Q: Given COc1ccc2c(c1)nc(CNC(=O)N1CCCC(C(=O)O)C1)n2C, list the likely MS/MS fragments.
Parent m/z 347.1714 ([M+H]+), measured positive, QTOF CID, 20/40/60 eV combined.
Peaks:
132.0691:121 160.0642:136 175.0878:673 218.0941:999 347.1725:142
CCS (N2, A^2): 181.9
